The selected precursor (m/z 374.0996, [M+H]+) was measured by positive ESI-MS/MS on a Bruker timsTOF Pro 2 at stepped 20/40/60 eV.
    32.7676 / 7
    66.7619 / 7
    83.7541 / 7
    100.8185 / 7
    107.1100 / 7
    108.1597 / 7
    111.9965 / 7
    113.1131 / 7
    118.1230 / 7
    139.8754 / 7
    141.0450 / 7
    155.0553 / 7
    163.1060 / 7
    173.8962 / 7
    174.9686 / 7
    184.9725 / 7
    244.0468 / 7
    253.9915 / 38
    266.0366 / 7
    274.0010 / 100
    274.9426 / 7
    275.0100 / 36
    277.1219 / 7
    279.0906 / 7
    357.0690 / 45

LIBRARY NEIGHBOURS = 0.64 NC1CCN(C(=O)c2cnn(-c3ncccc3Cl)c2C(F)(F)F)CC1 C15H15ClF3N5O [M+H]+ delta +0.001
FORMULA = C15H15ClF3N5O
RDBE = 9
SMILES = CC1CN(C(=O)c2cnn(-c3ncccc3Cl)c2C(F)(F)F)CCN1
